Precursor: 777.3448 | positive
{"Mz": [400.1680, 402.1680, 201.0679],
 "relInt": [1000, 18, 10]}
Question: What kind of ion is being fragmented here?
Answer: [2M+Na]+
Question: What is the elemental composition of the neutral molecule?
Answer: C19H27N3O3S
Question: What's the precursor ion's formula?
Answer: C38H54N6NaO6S2+
Question: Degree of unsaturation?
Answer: 8
Question: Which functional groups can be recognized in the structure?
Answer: amide; sulfonamide; benzene ring; indole; piperidine
Question: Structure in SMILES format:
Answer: C1(NC(=O)c2cc3ccc(C(C)(C)C)cc3[nH]2)CCCN(S(C)(=O)=O)C1
Question: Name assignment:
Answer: 6-tert-butyl-N-(1-methanesulfonylpiperidin-3-yl)-1H-indole-2-carboxamide
Question: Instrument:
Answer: Bruker timsTOF Pro 2
Question: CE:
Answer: 60 eV
Question: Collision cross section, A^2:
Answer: 281.2
